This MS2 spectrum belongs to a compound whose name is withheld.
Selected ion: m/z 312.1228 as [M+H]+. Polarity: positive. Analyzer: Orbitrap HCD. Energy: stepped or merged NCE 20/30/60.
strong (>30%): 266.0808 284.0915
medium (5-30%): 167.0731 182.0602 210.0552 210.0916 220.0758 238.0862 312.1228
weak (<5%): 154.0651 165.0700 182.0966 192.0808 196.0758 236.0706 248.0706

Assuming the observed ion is [M+H]+, M is 312.1228 - 1.0073 = 311.1155 Da.
My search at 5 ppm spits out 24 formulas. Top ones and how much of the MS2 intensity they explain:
C8H15F2N7O4 +0.5 ppm, 89%
C18H17NO4 -0.8 ppm, 98%
C9H19FN5O4P -1.1 ppm, 97%
C12H18N5O3P +2.6 ppm, 96%
We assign C18H17NO4, which fits the MS/MS peaks best (-0.8 ppm; RDBE = 11).
Proposed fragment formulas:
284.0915 C16H14NO4+, loss of ethylene (C2H4)
266.0808 C16H12NO3+, loss of ethanol (C2H6O)
238.0862 C15H12NO2+, loss of C3H6O2
220.0758 C15H10NO+, loss of C3H8O3
182.0602 C12H8NO+, loss of C6H10O3
Candidate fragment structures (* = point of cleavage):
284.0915 *OC(=O)c1cc2c(n(-c3ccccc3)c1=O)CCCC2=O
266.0808 *C(=O)c1cc2c(n(-c3ccccc3)c1=O)CCCC2=O
238.0862 *c1cc2c(n(-c3ccccc3)c1=O)CCCC2=O
Match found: C18H17NO4 / CCOC(=O)c1cc2c(n(-c3ccccc3)c1=O)CCCC2=O
